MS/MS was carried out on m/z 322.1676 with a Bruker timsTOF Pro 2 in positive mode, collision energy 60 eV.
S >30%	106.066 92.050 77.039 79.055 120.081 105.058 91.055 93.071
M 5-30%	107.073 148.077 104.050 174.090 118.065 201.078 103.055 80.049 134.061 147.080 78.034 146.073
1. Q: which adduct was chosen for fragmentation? [M+H]+
2. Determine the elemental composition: C18H19N5O
3. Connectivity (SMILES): CC(C)c1ccc(C(=O)Nc2cccc(-c3ncn(C)n3)c2)cn1
